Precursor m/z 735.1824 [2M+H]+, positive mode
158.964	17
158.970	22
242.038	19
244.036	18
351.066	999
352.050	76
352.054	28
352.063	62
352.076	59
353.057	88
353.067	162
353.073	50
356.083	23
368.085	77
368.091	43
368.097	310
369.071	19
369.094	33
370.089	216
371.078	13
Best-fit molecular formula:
C15H18ClN5O2S
Top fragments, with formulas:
352.063 C14H15ClN5O2S+
Translate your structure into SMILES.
Cc1csc(C(=O)N2CCC(n3cnc(C(N)=O)c3N)CC2)c1Cl
Instrument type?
Bruker timsTOF Pro 2
CE:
40 eV
CCS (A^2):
262.8
